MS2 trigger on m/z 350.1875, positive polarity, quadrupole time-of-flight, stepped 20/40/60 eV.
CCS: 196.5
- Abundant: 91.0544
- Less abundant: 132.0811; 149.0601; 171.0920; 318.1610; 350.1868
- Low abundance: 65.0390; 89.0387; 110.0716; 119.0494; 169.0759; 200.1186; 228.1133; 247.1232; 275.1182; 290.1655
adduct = [M+H]+
fragments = 318.1610 C20H20N3O+, 171.0920 C11H11N2+, 149.0601 C9H9O2+, 132.0811 C9H10N+, 91.0544 C7H7+
neutral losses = CH4O (methanol) to 318.1610
formula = C21H23N3O2
rdbe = 12
smiles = COCc1ccc(C(=O)N(C)Cc2cnn(Cc3ccccc3)c2)cc1
name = N-[(1-benzyl-1H-pyrazol-4-yl)methyl]-4-(methoxymethyl)-N-methylbenzamide
